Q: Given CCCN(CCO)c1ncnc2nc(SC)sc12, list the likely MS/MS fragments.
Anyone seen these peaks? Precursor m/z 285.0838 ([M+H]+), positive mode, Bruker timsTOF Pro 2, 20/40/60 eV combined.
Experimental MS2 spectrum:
BIG PEAKS (over 30%): 285.0846
MID-SIZE PEAKS (5 to 30%): 156.9766; 172.0007; 182.9924; 183.9894; 194.9800; 196.9957; 198.0126; 199.0091; 225.0269; 239.0427; 241.0443; 243.0377
SMALL PEAKS (up to 5%): 208.9963; 210.0031; 211.0106
Collision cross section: 161.5
